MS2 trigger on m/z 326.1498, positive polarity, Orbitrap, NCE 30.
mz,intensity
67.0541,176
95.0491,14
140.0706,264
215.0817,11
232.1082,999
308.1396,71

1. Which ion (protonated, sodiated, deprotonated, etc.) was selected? [M+H]+
2. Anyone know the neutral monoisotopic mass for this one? 325.1426
3. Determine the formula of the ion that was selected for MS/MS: C18H20N3O3+
4. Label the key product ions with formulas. 308.1396 C18H18N3O2+; 232.1082 C12H14N3O2+; 67.0541 C5H7+
5. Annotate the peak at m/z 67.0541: C5H7+
6. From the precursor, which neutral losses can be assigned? H2O (water) to 308.1396
7. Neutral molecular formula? C18H19N3O3
8. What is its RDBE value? 11
9. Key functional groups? amide, methoxy, pyridine
10. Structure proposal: COc1cccc(Cn2cccc(NC(=O)C3CC=CC3)c2=O)n1
